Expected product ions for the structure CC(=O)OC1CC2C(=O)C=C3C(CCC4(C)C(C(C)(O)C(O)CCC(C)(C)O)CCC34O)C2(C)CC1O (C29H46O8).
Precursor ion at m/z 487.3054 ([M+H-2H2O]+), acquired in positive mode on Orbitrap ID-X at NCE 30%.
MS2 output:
69.070;294 [C5H9+]
81.070;326 [C6H9+]
97.064;461 [C6H9O+]
99.080;791 [C6H11O+]
123.080;319 [C8H11O+]
191.106;474 [C12H15O2+]
255.173;288 [C18H23O+]
283.169;441 [C19H23O2+]
313.217;402 [C21H29O2+]
343.191;304 [C21H27O4+]
353.210;460 [C23H29O3+]
409.274;380 [C27H37O3+]
413.232;999 [C25H33O5+]
